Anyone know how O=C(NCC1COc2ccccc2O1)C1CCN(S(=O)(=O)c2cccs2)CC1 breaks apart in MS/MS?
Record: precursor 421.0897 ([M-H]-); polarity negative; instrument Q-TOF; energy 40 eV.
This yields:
82.997 39 C4H3S-
108.021 4 C6H4O2-
109.030 62 C6H5O2-
109.035 11
146.958 61 C4H3O2S2-
148.951 4
161.969 100 C4H4NO2S2-
163.963 3
164.071 5 C9H10NO2-
230.030 15 C9H12NO2S2-
256.014 3
273.030 3
273.039 19
